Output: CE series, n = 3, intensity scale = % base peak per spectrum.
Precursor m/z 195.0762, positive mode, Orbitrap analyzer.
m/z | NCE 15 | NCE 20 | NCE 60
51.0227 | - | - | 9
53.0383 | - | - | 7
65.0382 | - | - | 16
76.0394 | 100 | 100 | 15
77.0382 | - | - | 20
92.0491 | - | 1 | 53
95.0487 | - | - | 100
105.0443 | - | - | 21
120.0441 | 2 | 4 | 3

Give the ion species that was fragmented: [M+H]+. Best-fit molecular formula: C9H10N2O3. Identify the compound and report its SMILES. O=C(O)CNC(=O)Nc1ccccc1. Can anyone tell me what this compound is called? [(anilinocarbonyl)amino]acetic acid.
